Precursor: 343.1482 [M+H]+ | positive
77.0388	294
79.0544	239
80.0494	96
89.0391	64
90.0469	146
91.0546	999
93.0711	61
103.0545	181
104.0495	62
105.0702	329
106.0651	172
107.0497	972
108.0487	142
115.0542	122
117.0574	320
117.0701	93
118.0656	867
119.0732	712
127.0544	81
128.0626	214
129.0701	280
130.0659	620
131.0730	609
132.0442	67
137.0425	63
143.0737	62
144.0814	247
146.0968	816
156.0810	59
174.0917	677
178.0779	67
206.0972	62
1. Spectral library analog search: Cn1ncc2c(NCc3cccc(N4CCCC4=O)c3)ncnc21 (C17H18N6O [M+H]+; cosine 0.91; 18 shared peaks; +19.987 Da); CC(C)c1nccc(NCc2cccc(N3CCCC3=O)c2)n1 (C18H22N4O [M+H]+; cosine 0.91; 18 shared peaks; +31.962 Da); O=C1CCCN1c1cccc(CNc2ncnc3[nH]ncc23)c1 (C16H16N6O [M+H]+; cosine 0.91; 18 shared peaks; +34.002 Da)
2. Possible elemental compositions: C15H25ClF2O4 (-0.1 ppm), C19H22N2O2S (+2.1 ppm), C9H20F2N8O2S (+3.3 ppm), C12H27N2O5PS (+9.0 ppm), C11H20F6N2O3 (+9.1 ppm); 66 CHNOPSFCl formulas within 10 ppm
3. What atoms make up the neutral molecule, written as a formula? C19H22N2O2S
4. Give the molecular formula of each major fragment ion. 174.0917 C11H12NO+; 146.0968 C10H12N+; 131.0730 C9H9N+; 130.0659 C9H8N+; 119.0732 C8H9N+; 118.0656 C8H8N+; 105.0702 C8H9+; 91.0546 C7H7+
5. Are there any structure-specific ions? 91.0546 = benzyl/tropylium; 77.0388 = phenyl
6. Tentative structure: CS(=O)c1ccc(CNCc2cccc(N3CCCC3=O)c2)cc1
7. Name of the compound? 1-[3-({[(4-methanesulfinylphenyl)methyl]amino}methyl)phenyl]pyrrolidin-2-one
8. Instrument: Bruker timsTOF Pro 2
9. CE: 60 eV
10. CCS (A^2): 171.9
